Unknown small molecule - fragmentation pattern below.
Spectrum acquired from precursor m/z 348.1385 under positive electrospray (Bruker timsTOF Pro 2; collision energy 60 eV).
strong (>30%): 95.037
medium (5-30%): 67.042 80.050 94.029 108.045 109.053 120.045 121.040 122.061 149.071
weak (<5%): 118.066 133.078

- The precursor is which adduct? [M+H]+
- Which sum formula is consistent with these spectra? C17H21N3O3S
- Structure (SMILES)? Cc1ccc(S(=O)(=O)N2CC(C)Oc3ncccc32)cc1N(C)C
